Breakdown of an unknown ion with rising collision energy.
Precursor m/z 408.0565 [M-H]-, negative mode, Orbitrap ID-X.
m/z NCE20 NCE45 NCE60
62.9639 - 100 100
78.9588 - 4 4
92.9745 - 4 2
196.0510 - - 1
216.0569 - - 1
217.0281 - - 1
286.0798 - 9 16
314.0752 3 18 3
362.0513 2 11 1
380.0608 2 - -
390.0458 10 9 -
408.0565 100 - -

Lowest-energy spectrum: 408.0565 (C14H14F3N3O6P-) on top. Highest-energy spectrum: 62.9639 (O2P-) on top.
{"fragments": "390.0458 C14H12F3N3O5P-, 362.0513 C13H12F3N3O4P-, 314.0752 C13H11F3N3O3-, 286.0798 C12H11F3N3O2-, 62.9639 O2P-", "formula": "C14H15F3N3O6P", "class": "Organoheterocyclic compounds > Diazanaphthalenes > Benzodiazines", "smiles": "O=c1[nH]c2cc(C(F)(F)F)c(N3CCOCC3)cc2n(CP(=O)(O)O)c1=O", "name": "Fanapanel"}
